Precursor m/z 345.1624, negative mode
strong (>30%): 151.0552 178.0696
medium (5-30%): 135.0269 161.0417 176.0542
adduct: [M-H]-
formula: C19H23FN2O3
precursor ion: C19H22FN2O3-
fragments: 161.0417 C10H6FO-, 135.0269 C8H4FO-
groups: urea, benzene ring, furan, aryl fluoride
smiles: Cc1c(CNC(=O)NC2CCOC(C3CC3)C2)oc2ccc(F)cc12
instrument: Bruker timsTOF Pro 2
collision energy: 40 eV
ccs: 182.8
